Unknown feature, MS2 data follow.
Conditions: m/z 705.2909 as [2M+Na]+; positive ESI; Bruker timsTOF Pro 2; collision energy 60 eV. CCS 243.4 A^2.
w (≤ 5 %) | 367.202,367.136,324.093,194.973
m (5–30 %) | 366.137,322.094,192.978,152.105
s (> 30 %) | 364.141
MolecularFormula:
C16H24ClN3O3
Can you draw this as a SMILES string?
CC(C)Oc1ncc(Cl)cc1NC(=O)N1CCCC(C)(O)CC1
